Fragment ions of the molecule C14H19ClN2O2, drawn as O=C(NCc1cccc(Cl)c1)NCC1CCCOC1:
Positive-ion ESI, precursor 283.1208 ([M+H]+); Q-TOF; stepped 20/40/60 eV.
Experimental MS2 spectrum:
77.039	2
79.055	10
81.070	32
89.039	9
97.065	7
99.000	5
99.081	7
116.107	100
125.016	95
142.042	33
142.087	2
283.121	49
Collision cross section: 165.6
